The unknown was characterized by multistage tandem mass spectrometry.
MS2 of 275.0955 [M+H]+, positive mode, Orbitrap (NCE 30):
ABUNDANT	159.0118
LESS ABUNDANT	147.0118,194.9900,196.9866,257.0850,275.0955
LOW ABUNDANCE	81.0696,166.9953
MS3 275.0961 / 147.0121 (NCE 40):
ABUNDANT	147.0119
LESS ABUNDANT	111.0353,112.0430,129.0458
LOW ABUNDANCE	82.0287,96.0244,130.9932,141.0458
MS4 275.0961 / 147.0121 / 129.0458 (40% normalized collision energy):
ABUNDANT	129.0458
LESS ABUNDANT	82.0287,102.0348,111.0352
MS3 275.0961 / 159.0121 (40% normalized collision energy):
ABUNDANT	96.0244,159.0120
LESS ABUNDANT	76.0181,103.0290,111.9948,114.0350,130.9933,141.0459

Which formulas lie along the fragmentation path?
C12H17ClFN2O2+, minus C7H12O2 gives C5H5ClFN2+
C12H17ClFN2O2+, minus C6H12O2 gives C6H5ClFN2+
1. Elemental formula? C12H16ClFN2O2
2. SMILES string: C(CNc1c(F)cncc1Cl)C1(O)CCOCC1
